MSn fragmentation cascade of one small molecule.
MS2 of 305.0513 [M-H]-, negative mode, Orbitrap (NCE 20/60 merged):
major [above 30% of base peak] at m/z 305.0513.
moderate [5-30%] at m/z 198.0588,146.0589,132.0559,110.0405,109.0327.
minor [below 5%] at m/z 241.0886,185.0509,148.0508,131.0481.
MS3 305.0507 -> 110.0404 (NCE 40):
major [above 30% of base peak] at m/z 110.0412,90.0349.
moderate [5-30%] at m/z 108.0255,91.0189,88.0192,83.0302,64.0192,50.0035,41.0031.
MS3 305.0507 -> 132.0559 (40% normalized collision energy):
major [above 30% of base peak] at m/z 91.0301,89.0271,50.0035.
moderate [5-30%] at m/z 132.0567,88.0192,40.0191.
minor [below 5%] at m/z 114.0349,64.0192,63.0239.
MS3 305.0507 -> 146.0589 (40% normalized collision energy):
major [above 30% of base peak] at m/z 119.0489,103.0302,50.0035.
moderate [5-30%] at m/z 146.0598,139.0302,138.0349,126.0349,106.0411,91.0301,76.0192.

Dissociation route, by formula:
C13H10FN4O2S- -(C7H5N3O2S)-> C6H5FN-
C13H10FN4O2S- -(C6H4FNO2S)-> C7H6N3-
Formula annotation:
C13H11FN4O2S
Can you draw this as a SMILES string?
n12cc(S(=O)(=O)Nc3ccc(F)cc3)ccc1nnc2C
